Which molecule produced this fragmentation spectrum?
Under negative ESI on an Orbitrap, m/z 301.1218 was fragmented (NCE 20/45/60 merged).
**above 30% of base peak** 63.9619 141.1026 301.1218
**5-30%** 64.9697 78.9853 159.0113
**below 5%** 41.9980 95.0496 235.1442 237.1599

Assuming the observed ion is [M-H]-, M is 301.1218 + 1.0073 = 302.1291 Da.
The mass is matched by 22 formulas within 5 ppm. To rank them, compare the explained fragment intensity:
C13H22N2O4S -3.2 ppm, 100%
C8H23ClN6O2S -0.3 ppm, 95%
C11H21F3N2O2S +4.9 ppm, 93%
C14H15FN6O -0.2 ppm, 50%
With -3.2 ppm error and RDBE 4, C13H22N2O4S fits the fragments better than the alternatives.
Working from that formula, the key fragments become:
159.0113 C6H7O3S-, loss of C7H14N2O
141.1026 C7H13N2O-, loss of C6H8O3S
78.9853 CH3O2S-, loss of C12H18N2O2
64.9697 HO2S-, loss of C13H20N2O2
63.9619 O2S-, loss of C13H21N2O2
41.9980 CNO-, loss of C12H21NO3S; cyanate
The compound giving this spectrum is N'-[2-(1,1-dioxidotetrahydro-3-thienyl)acetyl]cyclohexanecarbohydrazide, C13H22N2O4S, SMILES O=C(CC1CCS(=O)(=O)C1)NNC(=O)C1CCCCC1.
